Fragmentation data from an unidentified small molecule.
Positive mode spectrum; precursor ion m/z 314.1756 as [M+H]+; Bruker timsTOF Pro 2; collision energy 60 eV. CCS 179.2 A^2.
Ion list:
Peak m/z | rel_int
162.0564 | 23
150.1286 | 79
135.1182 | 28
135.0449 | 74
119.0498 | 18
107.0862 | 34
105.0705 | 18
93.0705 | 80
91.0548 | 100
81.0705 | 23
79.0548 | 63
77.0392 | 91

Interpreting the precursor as [M+H]+ gives M = 314.1756 - 1.0073, i.e. 313.1683 Da.
Mass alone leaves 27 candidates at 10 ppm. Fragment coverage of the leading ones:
C12H23N7OS -0.5 ppm, 100%
C19H23NO3 +1.7 ppm, 100%
C14H24ClN5O +4.4 ppm, 100%
Parsimony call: C19H23NO3 (+1.7 ppm, RDBE 9) beats C12H23N7OS, which covers the fragments equally but needs more heteroatom kinds.
My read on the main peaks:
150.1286 C10H16N+, loss of C9H8O3
135.0449 C8H7O2+, loss of C11H17NO
93.0705 C7H9+, loss of C12H15NO3
91.0548 C7H7+, loss of C12H17NO3; benzyl/tropylium
77.0392 C6H5+, loss of C13H19NO3; phenyl
Answer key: 3-(2-{4-azatricyclo[4.3.1.1,3,8]undecan-4-yl}-2-oxoethyl)benzoic acid (C19H23NO3); SMILES O=C(O)c1cccc(CC(=O)N2CC3CC4CC(C3)CC2C4)c1
Caveat: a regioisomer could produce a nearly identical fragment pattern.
